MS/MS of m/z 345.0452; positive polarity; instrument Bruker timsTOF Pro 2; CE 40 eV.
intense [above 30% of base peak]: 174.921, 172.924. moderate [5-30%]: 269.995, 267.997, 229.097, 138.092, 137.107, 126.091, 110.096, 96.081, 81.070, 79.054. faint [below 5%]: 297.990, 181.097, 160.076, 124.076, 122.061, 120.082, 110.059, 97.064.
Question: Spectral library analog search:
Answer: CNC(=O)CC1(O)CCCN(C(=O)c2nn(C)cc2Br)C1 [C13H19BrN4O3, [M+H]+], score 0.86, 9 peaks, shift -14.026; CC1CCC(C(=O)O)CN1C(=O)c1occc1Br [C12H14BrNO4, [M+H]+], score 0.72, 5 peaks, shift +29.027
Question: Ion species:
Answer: [M+H]+
Question: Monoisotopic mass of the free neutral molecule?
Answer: 344.0372
Question: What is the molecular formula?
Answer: C13H17BrN2O4
Question: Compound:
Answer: 2-[1-(3-bromofuran-2-carbonyl)-3-hydroxypiperidin-3-yl]-N-methylacetamide
Question: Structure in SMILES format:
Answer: C(=O)(CC1(O)CCCN(C(=O)c2occc2Br)C1)NC
